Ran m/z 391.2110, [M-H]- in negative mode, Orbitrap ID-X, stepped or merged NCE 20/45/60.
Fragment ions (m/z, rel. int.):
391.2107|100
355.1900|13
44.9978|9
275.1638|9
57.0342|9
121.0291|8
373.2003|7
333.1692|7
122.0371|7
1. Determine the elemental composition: C22H32O6
2. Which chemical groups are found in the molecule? carboxylic acid; alcohol; epoxide
3. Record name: Epoxyphomalin C
4. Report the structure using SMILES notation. C=C1C(O)C(O)C2(CC3C(C)=CCC4C(C)(C(=O)O)CCCC34C)OC2C1O
